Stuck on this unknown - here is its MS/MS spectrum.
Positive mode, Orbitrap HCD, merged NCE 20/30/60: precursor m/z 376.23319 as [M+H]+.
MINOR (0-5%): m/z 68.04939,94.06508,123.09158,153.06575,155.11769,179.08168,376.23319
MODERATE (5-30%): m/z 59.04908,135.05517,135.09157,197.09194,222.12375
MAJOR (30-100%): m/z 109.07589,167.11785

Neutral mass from [M+H]+: 376.23319 - 1.0073 = 375.2259 Da.
15 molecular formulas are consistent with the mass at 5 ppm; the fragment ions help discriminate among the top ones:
C13H30N9O2P -0.3 ppm, 91%
C14H30ClN9O -0.7 ppm, 88%
C19H29N5O3 -3.0 ppm, 100%
Highest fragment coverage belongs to C19H29N5O3, which deviates by -3.0 ppm and has RDBE 8.
With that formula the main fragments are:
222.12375 C11H16N3O2+, loss of C8H14N2O
179.08168 C9H11N2O2+, loss of C10H19N3O
167.11785 C9H15N2O+, loss of C10H15N3O2
135.09157 C8H11N2+, loss of C11H19N3O3
135.05517 C7H7N2O+, loss of C12H23N3O2
109.07589 C6H9N2+, loss of C13H21N3O3
59.04908 C3H7O+, loss of C16H23N5O2
Our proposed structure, COCCn1nc(C)c(CN(C)C(=O)c2n[nH]c3c2CC(C)OC3C)c1C, matches the formula C19H29N5O3.
